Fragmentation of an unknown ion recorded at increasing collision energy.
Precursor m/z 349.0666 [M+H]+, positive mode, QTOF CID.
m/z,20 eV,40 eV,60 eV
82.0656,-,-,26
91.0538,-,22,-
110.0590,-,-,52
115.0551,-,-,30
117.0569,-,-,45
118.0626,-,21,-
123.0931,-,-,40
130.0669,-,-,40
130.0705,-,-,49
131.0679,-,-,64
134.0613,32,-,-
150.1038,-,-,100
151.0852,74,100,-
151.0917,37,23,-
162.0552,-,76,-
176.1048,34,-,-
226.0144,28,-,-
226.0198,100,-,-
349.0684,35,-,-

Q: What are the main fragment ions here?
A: 162.0552 C9H8NO2+; 117.0569 C8H7N+
Q: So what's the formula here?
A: C13H14F2N2O5S
Q: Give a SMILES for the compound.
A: O=C1OCCN1c1ccc(S(=O)(=O)N2CC(OC(F)F)C2)cc1
